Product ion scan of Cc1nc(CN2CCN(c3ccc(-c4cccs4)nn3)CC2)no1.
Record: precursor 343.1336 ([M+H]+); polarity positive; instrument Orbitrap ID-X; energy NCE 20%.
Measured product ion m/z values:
Major (over 30%)	204.0588 [C10H10N3S+]	259.1009 [C13H15N4S+]	343.1328 [C16H19N6OS+]
Moderate (5 to 30%)	178.0431 [C8H8N3S+]	230.0746 [C12H12N3S+]
Minor (up to 5%)	82.0649 [C5H8N+]
